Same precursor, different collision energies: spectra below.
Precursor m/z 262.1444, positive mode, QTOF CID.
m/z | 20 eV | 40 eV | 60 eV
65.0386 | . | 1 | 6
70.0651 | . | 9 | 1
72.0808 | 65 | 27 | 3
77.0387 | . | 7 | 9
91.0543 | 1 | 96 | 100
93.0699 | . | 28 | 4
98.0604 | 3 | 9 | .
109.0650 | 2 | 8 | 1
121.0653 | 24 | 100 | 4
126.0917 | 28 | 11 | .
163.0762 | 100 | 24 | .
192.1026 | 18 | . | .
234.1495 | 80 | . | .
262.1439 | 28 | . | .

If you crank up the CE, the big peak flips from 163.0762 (C10H11O2+) to 91.0543 (C7H7+).
Question: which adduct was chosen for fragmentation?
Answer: [M+H-NH3]+
Question: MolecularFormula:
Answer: C15H22N2O3
Question: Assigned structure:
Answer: Cc1cccc(OCCC(=O)NCC(C)(C)C(N)=O)c1
